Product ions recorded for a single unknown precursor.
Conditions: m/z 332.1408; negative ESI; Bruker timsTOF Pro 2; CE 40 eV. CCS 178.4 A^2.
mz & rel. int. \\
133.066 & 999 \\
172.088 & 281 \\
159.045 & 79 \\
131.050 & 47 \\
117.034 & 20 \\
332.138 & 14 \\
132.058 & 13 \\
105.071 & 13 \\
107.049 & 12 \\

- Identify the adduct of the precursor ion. [M-H]-
- What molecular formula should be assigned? C20H19N3O2
- Detected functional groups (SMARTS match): amide; benzene ring; pyrazole
- Write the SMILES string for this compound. O1CCC(C(=O)Nc2c(C)cnn2-c2ccccc2)c2ccccc21
